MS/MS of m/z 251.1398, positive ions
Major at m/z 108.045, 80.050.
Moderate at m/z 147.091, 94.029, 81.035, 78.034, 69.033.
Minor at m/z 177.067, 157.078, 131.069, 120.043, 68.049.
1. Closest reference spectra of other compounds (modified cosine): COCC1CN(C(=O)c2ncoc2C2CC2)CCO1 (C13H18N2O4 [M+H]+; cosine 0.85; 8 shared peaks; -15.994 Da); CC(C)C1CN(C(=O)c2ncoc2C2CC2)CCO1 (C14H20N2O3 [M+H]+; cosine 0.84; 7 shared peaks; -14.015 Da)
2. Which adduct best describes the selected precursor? [M+H]+
3. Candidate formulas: C13H18N2O3 (+3.1 ppm), C11H23O4P (-3.5 ppm), C11H20F2N2S (+4.0 ppm); 9 CHNOPSFCl formulas within 10 ppm
4. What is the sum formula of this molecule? C13H18N2O3
5. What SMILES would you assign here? C1CC1c1ocnc1C(=O)N(CCOC)C1CC1
6. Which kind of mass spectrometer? Bruker timsTOF Pro 2
7. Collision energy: 60 eV
8. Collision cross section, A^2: 154.2
